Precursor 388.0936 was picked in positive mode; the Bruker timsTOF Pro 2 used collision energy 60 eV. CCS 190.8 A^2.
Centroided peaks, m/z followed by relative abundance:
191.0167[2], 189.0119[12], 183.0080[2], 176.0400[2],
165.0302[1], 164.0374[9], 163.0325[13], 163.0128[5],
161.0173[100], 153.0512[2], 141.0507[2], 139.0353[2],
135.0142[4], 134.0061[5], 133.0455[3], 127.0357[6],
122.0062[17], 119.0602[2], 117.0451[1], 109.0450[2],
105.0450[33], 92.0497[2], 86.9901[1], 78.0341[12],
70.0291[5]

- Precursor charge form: [M+H]+
- Monoisotopic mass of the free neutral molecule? 387.0853
- Lost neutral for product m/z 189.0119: C10H11F2NO
- Elemental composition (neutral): C19H15F2N3O2S
- Connectivity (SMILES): O=C(c1cnc(-c2ccccn2)s1)N1CCOC(c2ccc(F)cc2F)C1
